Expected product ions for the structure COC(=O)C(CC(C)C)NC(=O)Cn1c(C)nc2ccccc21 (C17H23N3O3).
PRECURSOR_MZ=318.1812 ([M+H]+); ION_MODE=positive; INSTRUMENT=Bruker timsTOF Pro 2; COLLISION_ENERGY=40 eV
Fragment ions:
#ProductMz;abundance
258.161;999
145.077;619
133.077;527
173.072;344
318.181;107
202.098;75
216.113;55
131.061;47
Collision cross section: 181.3
